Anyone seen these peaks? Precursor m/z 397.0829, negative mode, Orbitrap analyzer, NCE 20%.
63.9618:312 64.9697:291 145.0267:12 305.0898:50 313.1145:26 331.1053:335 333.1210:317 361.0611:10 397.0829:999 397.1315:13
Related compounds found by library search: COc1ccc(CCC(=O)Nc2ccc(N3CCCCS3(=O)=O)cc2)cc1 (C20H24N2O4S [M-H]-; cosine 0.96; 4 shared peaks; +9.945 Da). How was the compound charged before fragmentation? [M-H]-. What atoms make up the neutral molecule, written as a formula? C18H17F3N2O3S. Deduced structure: O=C(Nc1ccc(N2CCCCS2(=O)=O)cc1)c1ccccc1C(F)(F)F.
